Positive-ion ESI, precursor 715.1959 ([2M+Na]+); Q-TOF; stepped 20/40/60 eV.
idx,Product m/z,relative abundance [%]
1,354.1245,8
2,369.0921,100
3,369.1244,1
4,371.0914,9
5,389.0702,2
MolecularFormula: C14H22N2O4S2
